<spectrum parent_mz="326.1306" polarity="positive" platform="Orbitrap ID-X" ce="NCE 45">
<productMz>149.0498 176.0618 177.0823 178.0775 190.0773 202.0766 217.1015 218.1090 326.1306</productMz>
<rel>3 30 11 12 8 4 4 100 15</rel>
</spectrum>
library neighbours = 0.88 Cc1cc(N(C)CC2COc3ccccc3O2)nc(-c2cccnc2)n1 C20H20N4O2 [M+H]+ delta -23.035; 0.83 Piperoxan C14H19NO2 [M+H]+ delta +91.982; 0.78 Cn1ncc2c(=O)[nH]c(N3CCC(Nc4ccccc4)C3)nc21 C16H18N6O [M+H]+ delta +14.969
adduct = [M+H]+
neutral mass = 325.1227
formula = C18H16FN3O2
fragments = 218.1090 C12H13FN3+, 202.0766 C11H9FN3+, 190.0773 C10H9FN3+, 178.0775 C9H9FN3+, 176.0618 C9H7FN3+
smiles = CN(CC1COc2ccccc2O1)c1ncnc2ccc(F)cc12
